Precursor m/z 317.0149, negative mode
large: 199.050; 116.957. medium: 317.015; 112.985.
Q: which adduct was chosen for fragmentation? [M-H]-
Neutral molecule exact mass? 318.0230
Suggest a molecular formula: C15H11ClN2O2S
Which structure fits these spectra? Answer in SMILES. O=C(NCc1ccnc(-c2ccco2)c1)c1ccc(Cl)s1
MS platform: Orbitrap ID-X
Energy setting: NCE 20%
